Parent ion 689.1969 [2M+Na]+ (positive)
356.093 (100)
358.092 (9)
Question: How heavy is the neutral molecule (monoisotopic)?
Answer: 333.1035
Question: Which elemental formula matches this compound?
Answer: C17H19NO4S
Question: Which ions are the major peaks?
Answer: 356.093 C17H19NNaO4S+
Question: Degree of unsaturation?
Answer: 9
Question: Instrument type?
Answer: Bruker timsTOF Pro 2
Question: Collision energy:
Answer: 40 eV
Question: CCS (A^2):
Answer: 275.4
